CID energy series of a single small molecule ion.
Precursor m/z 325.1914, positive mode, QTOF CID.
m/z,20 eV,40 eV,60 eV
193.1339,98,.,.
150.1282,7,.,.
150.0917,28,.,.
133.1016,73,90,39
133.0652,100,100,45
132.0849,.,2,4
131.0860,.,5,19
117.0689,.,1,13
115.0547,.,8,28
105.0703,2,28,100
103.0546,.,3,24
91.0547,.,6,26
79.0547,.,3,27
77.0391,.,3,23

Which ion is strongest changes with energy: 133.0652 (C9H9O+) at the low end, 105.0703 (C8H9+) at the high end.
1. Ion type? [M+H]+
2. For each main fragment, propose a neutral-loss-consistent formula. 193.1339 C11H17N2O+; 150.0917 C9H12NO+; 133.1016 C10H13+; 133.0652 C9H9O+; 131.0860 C10H11+; 117.0689 C9H9+; 115.0547 C9H7+; 105.0703 C8H9+
3. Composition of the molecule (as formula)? C20H24N2O2
4. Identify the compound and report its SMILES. Cc1ccc(CCNC(=O)NC2c3ccccc3CC2O)c(C)c1
